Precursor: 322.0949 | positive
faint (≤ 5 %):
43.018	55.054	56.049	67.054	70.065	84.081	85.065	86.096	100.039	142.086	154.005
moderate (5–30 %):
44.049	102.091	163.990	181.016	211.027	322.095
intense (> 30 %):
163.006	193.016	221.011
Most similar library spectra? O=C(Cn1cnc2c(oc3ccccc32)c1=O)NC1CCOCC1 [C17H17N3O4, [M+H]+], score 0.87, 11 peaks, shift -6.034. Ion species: [M+H]+. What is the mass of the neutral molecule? 321.0880. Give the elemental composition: C15H16ClN3O3. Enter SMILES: O=C(Cn1cnc2cc(Cl)ccc2c1=O)NCC1CCCO1. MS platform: Orbitrap ID-X. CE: NCE 20/30/60 merged.
